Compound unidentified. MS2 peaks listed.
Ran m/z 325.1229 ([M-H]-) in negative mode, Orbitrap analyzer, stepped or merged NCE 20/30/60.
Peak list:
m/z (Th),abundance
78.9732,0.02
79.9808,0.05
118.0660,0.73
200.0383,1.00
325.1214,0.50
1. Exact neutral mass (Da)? 326.1300
2. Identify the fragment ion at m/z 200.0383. C8H10NO3S-
3. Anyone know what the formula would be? C15H22N2O4S
4. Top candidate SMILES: CC(O)c1ccc(S(=O)(=O)NC(=O)NC2CCCCC2)cc1
5. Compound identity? Hydroxyhexamide
